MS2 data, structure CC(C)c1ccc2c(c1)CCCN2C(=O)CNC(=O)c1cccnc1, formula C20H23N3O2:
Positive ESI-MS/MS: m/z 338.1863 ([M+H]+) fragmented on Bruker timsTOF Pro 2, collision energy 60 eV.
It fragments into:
135.0566 999
163.1138 93
216.1750 93
